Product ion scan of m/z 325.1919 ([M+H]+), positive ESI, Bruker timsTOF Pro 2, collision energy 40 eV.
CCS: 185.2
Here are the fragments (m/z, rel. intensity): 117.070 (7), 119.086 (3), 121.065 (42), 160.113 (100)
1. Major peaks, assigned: 160.113 C11H14N+, 121.065 C8H9O+, 117.070 C9H9+
2. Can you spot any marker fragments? 121.065 = methoxybenzyl
3. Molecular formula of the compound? C20H24N2O2
4. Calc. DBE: 10
5. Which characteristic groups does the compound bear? amide; methoxy; tertiary amine; benzene ring
6. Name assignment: N-[(4-methoxyphenyl)methyl]-2-(1,2,3,4-tetrahydroisoquinolin-2-yl)propanamide
7. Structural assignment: c1(OC)ccc(CNC(=O)C(C)N2CCc3ccccc3C2)cc1
